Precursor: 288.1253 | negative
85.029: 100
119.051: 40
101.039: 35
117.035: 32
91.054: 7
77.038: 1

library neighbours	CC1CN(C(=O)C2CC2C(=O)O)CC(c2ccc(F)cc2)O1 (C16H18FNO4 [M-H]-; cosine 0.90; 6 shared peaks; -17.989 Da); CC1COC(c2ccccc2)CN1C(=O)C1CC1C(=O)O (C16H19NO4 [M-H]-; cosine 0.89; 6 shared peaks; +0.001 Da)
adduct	[M-H]-
neutral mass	289.1314
formula	C16H19NO4
fragments	119.051 C8H7O-; 101.039 C8H5-; 85.029 C4H5O2-
groups	carboxylic acid, amide, benzene ring, morpholine
smiles	CC1CN(C(=O)C2(C(=O)O)CC2)CC(c2ccccc2)O1
instrument	Bruker timsTOF Pro 2
collision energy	60 eV
ccs	170.7
